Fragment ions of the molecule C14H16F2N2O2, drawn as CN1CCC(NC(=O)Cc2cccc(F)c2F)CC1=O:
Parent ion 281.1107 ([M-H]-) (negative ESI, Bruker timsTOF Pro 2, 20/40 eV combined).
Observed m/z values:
m/e	Abundance %	label
127.0357	100	C7H5F2-
150.0323	8
150.0363	15	C8H5FNO-
